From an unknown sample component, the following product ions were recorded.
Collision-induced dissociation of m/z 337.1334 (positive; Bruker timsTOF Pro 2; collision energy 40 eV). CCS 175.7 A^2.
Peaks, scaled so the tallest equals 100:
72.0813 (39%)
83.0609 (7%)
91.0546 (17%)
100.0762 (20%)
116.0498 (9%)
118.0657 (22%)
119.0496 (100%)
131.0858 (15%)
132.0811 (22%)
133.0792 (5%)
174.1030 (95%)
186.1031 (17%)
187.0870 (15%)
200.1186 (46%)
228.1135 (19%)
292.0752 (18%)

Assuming [M+H]+, subtracting the adduct gives 337.1334 - 1.0073 = 336.1261 Da for the neutral.
Mass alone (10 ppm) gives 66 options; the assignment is C15H20N4O3S, error +1.5 ppm, RDBE 8.
Diagnostic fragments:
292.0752 C13H14N3O3S+, loss of dimethylamine or ethylamine (C2H7N)
174.1030 C10H12N3+, loss of C5H9NO3S
100.0762 C5H10NO+, loss of C10H11N3O2S
91.0546 C7H7+, loss of C8H14N4O3S
72.0813 C4H10N+, loss of C11H11N3O3S
Possible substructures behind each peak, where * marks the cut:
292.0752 *C(=O)C(C)S(=O)(=O)c1nnc(-c2ccccc2C)n1C
174.1030 *c1nnc(-c2ccccc2C)n1C
100.0762 *C(C)C(=O)N(C)C
91.0546 *c1ccccc1C
Everything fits N,N-dimethyl-2-{[4-methyl-5-(2-methylphenyl)-4H-1,2,4-triazol-3-yl]sulfonyl}propanamide, C15H20N4O3S, SMILES Cc1ccccc1-c1nnc(S(=O)(=O)C(C)C(=O)N(C)C)n1C.
